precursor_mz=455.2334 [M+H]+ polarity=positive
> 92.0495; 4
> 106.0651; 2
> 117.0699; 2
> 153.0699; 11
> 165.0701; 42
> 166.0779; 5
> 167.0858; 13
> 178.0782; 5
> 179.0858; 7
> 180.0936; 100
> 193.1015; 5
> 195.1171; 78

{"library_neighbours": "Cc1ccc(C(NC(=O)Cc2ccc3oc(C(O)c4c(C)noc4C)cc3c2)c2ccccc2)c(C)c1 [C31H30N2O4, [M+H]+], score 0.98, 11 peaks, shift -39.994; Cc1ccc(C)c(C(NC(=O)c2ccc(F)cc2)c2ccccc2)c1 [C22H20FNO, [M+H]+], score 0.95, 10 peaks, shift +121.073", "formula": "C29H30N2O3", "smiles": "Cc1ccc(C(NC(=O)Cc2ccc(OCc3c(C)noc3C)cc2)c2ccccc2)c(C)c1", "instrument": "Orbitrap ID-X", "collision_energy": "60% (normalized)"}
